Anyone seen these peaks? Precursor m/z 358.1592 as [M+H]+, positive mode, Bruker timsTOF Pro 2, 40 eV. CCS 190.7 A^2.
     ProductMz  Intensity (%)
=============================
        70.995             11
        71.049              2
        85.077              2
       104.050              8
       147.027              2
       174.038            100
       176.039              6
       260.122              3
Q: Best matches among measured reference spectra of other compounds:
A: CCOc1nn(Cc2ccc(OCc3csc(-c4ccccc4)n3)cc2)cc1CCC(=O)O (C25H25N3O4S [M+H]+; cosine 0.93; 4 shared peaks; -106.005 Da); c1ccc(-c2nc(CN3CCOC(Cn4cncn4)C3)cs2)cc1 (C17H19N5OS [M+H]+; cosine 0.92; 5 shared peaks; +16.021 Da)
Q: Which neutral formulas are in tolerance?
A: C11H25ClFN7OS (+1.5 ppm), C19H23N3O2S (+2.3 ppm), C14H29FNO4PS (-5.5 ppm), C16H25Cl2N5 (+9.0 ppm); 66 CHNOPSFCl formulas within 10 ppm
Q: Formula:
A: C19H23N3O2S
Q: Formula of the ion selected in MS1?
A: C19H24N3O2S+
Q: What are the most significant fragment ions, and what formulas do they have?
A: 260.122 C14H18N3S+; 174.038 C10H8NS+; 104.050 C7H6N+
Q: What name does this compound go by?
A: 1-(oxolane-2-carbonyl)-4-[(2-phenyl-1,3-thiazol-4-yl)methyl]piperazine
Q: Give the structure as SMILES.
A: O=C(C1CCCO1)N1CCN(Cc2csc(-c3ccccc3)n2)CC1
